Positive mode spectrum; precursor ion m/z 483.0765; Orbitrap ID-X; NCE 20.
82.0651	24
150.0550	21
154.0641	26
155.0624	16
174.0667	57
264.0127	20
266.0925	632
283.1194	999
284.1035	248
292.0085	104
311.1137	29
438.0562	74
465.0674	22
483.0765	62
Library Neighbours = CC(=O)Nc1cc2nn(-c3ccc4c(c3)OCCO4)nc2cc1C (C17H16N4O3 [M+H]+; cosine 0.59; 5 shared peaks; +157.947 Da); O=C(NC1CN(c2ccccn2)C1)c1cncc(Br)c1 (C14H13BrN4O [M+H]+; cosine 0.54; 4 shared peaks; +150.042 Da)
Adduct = [M+H]+
Formula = C21H19BrN6O3
Smiles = c1(NC(=O)C2CC3CC3N2C(=O)Cn2nc(C(N)=O)c3ccccc32)cccc(Br)n1
Name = Complement factor D-IN-1
